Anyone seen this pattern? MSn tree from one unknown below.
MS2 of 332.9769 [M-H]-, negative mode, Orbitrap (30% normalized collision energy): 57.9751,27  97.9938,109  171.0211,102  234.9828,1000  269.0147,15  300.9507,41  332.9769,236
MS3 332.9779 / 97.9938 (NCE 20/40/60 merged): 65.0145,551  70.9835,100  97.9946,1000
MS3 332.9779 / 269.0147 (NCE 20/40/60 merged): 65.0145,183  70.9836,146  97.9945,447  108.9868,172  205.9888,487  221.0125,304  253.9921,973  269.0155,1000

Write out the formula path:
C11H10ClN2O4S2-, minus C8H8ClO4S gives C3H2N2S-
What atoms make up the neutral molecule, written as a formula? C11H11ClN2O4S2
Annotation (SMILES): COc1cc(S(=O)(=O)Nc2nccs2)c(OC)cc1Cl
Name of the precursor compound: 4-chloro-2,5-dimethoxy-N-(1,3-thiazol-2-yl)benzenesulfonamide
